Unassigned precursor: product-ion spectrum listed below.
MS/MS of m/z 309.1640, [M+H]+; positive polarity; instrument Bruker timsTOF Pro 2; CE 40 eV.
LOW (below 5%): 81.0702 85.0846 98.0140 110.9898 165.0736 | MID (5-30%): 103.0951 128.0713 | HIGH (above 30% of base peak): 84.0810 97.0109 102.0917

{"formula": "C16H24N2O2S", "smiles": "O=C(NCC1(c2cccs2)CCCC1)N(CCO)C1CC1", "name": "3-cyclopropyl-3-(2-hydroxyethyl)-1-{[1-(thiophen-2-yl)cyclopentyl]methyl}urea"}
